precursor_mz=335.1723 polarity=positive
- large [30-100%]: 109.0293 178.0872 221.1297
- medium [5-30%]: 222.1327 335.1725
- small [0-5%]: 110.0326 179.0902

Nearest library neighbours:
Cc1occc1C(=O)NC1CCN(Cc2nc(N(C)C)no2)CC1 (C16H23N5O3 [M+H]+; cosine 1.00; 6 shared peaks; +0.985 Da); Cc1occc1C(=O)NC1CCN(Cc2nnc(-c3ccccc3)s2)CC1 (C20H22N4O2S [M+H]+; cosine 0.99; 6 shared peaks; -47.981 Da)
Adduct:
[M+H]+
Candidate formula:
C16H22N4O4
Parent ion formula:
C16H23N4O4+
Product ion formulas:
221.1297 C12H17N2O2+, 178.0872 C10H12NO2+, 109.0293 C6H5O2+
List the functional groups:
amide; methoxy; tertiary amine; piperidine; furan
Give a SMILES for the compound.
COCc1noc(CN2CCC(NC(=O)c3ccoc3C)CC2)n1
Which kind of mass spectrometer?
Bruker timsTOF Pro 2
Which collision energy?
20/40/60 eV combined
